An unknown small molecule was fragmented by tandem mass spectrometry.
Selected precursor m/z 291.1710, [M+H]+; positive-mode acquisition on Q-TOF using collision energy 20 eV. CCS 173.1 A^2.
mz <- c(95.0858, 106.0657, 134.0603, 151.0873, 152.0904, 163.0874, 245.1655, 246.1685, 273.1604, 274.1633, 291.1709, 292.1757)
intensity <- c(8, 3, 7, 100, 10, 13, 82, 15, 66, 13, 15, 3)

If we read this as [M+H]+, the neutral should be 291.1710 - 1.0073 = 290.1637 Da.
Formula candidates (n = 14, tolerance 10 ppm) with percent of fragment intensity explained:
C9H22N8OS 0.0 ppm, 55%
C16H22N2O3 +2.3 ppm, 87%
C10H23N6O2P +5.9 ppm, 39%
C9H19FN8O2 +7.7 ppm, 39%
Annotation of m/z 245.1655 as C15H21N2O+ requires C16H22N2O3; C9H22N8OS cannot supply it.
Assigned: C16H22N2O3; ppm error +2.3; rings + double bonds 7.
Fragments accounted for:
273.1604 C16H21N2O2+, loss of water (H2O)
245.1655 C15H21N2O+, loss of formic acid (or H2O + CO) (CH2O2)
163.0874 C9H11N2O+, loss of C7H12O2
151.0873 C8H11N2O+, loss of C8H12O2
134.0603 C8H8NO+, loss of C8H15NO2
95.0858 C7H11+, loss of C9H12N2O3
Substructure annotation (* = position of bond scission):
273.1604 *C(=O)C1(CNC(=O)c2cc(CC)ccn2)CCCCC1
245.1655 *C1(CNC(=O)c2cc(CC)ccn2)CCCCC1
163.0874 *CNC(=O)c1cc(CC)ccn1
151.0873 *NC(=O)c1cc(CC)ccn1
The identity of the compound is CCc1ccnc(C(=O)NCC2(C(=O)O)CCCCC2)c1, formula C16H22N2O3.
